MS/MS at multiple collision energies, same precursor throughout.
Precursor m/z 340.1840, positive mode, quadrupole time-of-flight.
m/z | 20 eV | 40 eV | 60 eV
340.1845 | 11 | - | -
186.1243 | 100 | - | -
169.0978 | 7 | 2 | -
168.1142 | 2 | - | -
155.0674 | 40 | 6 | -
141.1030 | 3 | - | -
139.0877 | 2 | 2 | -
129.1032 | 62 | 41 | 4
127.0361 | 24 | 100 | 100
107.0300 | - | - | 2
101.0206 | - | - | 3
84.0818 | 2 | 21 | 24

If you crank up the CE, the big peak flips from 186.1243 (C8H16N3O2+) to 127.0361 (C7H5F2+).
{"adduct": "[M+H]+", "formula": "C17H23F2N3O2", "smiles": "CCC(NCC(=O)NC1CCCCNC1=O)c1ccc(F)cc1F"}
